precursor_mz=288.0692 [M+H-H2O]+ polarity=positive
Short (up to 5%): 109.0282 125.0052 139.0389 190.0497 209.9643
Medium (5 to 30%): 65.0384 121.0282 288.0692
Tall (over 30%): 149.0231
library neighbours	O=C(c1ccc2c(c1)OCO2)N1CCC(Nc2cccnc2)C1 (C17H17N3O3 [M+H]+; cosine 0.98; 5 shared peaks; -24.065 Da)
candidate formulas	C13H9F2N5O2 (+0.2 ppm), C15H15NO4S (+1.0 ppm), C8H21ClN3O3PS (-1.6 ppm); 25 CHNOPSFCl formulas within 5 ppm
formula	C15H15NO4S
smiles	Cc1ccsc1C(O)CNC(=O)c1ccc2c(c1)OCO2
instrument	Orbitrap ID-X
collision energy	NCE 20/30/60 merged
